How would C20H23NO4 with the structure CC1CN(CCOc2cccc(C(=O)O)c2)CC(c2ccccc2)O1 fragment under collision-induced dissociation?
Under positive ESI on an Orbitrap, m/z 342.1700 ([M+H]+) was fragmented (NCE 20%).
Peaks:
58.065:2 [C3H8N+]
72.080:53 [C4H10N+]
222.112:3 [C12H16NO3+]
324.160:3 [C20H22NO3+]
342.169:100 [C20H24NO4+]
